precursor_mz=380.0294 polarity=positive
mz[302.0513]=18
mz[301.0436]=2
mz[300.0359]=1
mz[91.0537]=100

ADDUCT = [M+H]+
CANDIDATE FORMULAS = C16H14ClN3O2S2 (+1.4 ppm), C10H9F3N7O2PS (-1.8 ppm), C9H12ClF2N3O9 (-2.3 ppm), C12H13NO11S (+3.1 ppm); 88 CHNOPSFCl formulas within 5 ppm
FORMULA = C16H14ClN3O2S2
SMILES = CS(=O)(=O)n1nc(-c2ccc(Cl)cc2)nc1SCc1ccccc1
INSTRUMENT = Orbitrap ID-X
COLLISION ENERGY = NCE 30
